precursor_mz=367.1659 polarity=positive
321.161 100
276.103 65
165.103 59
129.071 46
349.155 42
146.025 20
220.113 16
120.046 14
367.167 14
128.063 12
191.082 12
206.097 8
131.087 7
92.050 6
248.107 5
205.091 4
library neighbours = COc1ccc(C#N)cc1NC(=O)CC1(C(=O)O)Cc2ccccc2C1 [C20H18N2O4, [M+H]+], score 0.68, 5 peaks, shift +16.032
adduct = [M+H]+
formula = C21H22N2O4
neutral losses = CH2O2 (formic acid (or H2O + CO)) to 321.161
smiles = c1(NC(=O)CC2(C(=O)O)Cc3ccccc3C2)cccc(C(=O)N(C)C)c1
instrument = Bruker timsTOF Pro 2
collision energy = stepped 20/40/60 eV
ccs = 195.0
